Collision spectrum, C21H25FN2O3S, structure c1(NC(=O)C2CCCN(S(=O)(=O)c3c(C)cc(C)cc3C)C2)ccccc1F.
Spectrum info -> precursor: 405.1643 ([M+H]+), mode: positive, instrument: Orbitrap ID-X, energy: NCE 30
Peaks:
266.121 | 100 C14H20NO2S+
183.047 | 25 C9H11O2S+
147.091 | 18
214.159 | 16
137.096 | 14
294.116 | 13 C15H20NO3S+
82.065 | 9 C5H8N+
212.074 | 9 C10H14NO2S+
